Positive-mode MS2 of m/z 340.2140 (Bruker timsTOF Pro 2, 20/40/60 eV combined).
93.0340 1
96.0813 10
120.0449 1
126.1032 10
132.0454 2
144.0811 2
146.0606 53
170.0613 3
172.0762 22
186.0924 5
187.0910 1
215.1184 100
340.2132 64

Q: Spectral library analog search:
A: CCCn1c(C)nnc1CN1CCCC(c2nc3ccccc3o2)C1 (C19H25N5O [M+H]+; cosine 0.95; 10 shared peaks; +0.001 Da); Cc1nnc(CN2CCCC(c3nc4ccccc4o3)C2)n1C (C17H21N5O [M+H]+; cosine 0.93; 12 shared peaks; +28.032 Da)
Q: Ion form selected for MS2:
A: [M+H]+
Q: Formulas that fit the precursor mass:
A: C11H27ClFN9 (+1.5 ppm), C19H25N5O (+2.4 ppm), C18H29NO5 (+6.3 ppm), C16H35ClNO2P (-7.9 ppm); 21 CHNOPSFCl formulas within 10 ppm
Q: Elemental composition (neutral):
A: C19H25N5O
Q: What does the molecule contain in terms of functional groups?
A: tertiary amine; benzene ring; piperidine
Q: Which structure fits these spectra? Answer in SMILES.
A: CC(C)c1nnc(CN2CCCC(c3nc4ccccc4o3)C2)n1C
